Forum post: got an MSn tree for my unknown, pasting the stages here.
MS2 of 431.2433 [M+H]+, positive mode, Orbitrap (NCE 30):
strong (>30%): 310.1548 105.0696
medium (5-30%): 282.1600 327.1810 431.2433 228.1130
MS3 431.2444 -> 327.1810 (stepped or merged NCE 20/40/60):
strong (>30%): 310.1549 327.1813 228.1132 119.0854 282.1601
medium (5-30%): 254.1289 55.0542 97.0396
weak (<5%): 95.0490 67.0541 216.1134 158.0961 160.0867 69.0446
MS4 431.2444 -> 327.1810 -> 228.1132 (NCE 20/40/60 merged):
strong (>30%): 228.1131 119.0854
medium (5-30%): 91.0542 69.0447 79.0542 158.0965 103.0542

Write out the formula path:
C26H31N4O2+ -(C8H8)-> C18H23N4O2+ -(C5H9NO)-> C13H14N3O+
{"formula": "C26H30N4O2", "smiles": "CCc1ccc(Oc2nccnc2N2CCC(C(=O)NC(C)c3ccccc3)CC2)cc1"}
